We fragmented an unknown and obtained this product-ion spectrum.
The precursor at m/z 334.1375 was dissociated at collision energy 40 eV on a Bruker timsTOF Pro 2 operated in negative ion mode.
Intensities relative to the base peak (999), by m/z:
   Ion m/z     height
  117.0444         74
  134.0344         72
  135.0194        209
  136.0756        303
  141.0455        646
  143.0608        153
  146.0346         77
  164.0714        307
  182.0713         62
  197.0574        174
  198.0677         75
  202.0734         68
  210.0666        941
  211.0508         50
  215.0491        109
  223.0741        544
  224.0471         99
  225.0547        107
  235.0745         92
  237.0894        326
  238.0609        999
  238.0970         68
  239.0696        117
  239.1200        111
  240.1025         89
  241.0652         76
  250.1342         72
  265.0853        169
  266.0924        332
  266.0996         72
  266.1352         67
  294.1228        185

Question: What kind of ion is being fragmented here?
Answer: [M-H]-
Question: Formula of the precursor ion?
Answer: C17H18F2N3O2-
Question: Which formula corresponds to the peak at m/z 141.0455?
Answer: C9H5N2-
Question: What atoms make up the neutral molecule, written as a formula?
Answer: C17H19F2N3O2
Question: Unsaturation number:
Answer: 9
Question: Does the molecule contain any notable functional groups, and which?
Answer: amide, benzene ring, pyrazole
Question: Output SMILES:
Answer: CCC1CCC(C(=O)Nc2cnn(-c3ccccc3)c2C(F)F)O1
